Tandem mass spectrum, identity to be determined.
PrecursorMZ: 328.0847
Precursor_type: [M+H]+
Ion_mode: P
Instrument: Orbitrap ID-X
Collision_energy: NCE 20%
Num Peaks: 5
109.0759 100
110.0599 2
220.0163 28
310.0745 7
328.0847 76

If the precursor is [M+H]+, then M = 328.0847 - 1.0073 = 327.0774 Da.
Elemental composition C17H14ClN3O2 (-0.1 ppm, RDBE 12), picked from 33 formulas within 5 ppm.
Interpretation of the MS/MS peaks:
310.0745 C17H13ClN3O+, loss of water (H2O)
220.0163 C11H7ClNO2+, loss of C6H8N2
109.0759 C6H9N2+, loss of C11H6ClNO2
Verdict: O=C(Cc1cc(-c2ccc(Cl)cc2)on1)NCc1ccccn1 (formula C17H14ClN3O2).
